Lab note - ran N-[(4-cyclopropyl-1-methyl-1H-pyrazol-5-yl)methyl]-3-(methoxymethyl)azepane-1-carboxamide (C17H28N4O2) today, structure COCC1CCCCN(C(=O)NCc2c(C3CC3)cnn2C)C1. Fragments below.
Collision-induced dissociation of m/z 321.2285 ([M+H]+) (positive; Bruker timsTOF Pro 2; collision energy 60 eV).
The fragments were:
30-100% at m/z 135.092 [C8H11N2+]	119.061 [C7H7N2+]	95.061 [C5H7N2+]	94.066 [C6H8N+]	178.098 [C9H12N3O+]	93.058 [C6H7N+]	110.097 [C7H12N+]	123.092 [C7H11N2+]	77.039 [C6H5+]	80.050 [C5H6N+]	121.077 [C7H9N2+].
5-30% at m/z 106.066 [C7H8N+].
